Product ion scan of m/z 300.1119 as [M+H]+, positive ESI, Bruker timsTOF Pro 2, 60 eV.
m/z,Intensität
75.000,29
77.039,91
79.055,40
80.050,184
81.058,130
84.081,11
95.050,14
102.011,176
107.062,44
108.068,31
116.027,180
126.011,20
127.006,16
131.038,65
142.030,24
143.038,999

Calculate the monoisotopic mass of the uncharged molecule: 299.1037. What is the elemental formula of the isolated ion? C13H19ClN3O3+. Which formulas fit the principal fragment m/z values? 143.038 C6H8ClN2+, 131.038 C5H8ClN2+, 81.058 C5H7N+, 80.050 C5H6N+, 77.039 C6H5+. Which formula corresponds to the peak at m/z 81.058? C5H7N+. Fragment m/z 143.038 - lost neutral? C7H11NO3. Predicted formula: C13H18ClN3O3. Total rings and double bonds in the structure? 6. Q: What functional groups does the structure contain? carboxylic acid, amide, pyrazole, aryl chloride. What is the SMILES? Cc1nn(CC(=O)NC(C)(C(=O)O)C2CC2)c(C)c1Cl. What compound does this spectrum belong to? 2-[2-(4-chloro-3,5-dimethyl-1H-pyrazol-1-yl)acetamido]-2-cyclopropylpropanoic acid.
